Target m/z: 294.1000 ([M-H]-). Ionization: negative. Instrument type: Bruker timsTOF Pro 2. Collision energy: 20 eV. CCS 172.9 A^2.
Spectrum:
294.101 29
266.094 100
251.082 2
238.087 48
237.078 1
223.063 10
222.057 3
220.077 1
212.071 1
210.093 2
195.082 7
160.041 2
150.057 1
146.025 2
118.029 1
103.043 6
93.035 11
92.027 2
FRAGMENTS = 103.043 C7H5N-; 93.035 C6H5O-
FORMULA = C15H13N5O2
GROUPS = amide; methoxy; benzene ring
SMILES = COc1cccc(C(=O)Nc2ccc(-c3nnn[nH]3)cc2)c1
NAME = 3-methoxy-N-[4-(1H-1,2,3,4-tetrazol-5-yl)phenyl]benzamide
